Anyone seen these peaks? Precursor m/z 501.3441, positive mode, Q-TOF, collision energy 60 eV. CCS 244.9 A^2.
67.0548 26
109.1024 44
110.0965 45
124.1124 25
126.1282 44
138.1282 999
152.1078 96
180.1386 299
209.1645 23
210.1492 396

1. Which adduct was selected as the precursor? [2M+H]+
2. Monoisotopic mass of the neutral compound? 250.1681
3. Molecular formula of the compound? C14H22N2O2
4. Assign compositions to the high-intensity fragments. 180.1386 C11H18NO+; 152.1078 C9H14NO+; 138.1282 C9H16N+; 110.0965 C7H12N+; 109.1024 C8H13+
5. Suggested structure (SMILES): CC(=O)N1CC(C(=O)N2CCC3(CCC3)CC2)C1
